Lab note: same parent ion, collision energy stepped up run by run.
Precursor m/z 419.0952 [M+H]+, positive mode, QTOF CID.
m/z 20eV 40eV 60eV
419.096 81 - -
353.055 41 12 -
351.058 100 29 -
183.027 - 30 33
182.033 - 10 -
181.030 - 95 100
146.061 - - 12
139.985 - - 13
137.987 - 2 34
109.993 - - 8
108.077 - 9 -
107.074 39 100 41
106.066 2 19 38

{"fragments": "351.058 C16H16ClN2O3S+; 146.061 C9H8NO+; 107.074 C7H9N+; 106.066 C7H8N+", "formula": "C19H19ClN4O3S", "smiles": "CN(c1ccccc1)S(=O)(=O)c1ccc(Cl)c(C(=O)NCCn2cccn2)c1"}
